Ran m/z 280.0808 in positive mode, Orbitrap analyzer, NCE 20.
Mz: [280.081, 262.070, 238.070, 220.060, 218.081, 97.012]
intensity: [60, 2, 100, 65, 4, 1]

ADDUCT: [M+H-H2O]+
NEUTRAL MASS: 297.0842
FORMULA: C12H16BNO5S
SMILES: O=C(O)CC1CCC(NC(=O)Cc2cccs2)B(O)O1
NAME: Vaborbactam
